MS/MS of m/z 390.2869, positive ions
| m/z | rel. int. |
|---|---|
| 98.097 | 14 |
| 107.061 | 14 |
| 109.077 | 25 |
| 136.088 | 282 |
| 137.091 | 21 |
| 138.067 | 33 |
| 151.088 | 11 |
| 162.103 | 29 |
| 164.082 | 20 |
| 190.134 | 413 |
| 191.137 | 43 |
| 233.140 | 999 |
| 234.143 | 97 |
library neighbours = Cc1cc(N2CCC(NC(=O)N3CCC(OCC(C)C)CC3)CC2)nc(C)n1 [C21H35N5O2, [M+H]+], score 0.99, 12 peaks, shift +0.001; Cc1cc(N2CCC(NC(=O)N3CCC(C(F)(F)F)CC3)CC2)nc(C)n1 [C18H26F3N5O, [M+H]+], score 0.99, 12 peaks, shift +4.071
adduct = [M+H]+
neutral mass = 389.2791
formula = C21H35N5O2
groups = urea, piperidine, pyrimidine
smiles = CCCOC1CCCN(C(=O)NC2CCN(c3cc(C)nc(C)n3)CC2)CC1
instrument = Bruker timsTOF Pro 2
collision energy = 60 eV
ccs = 206.5
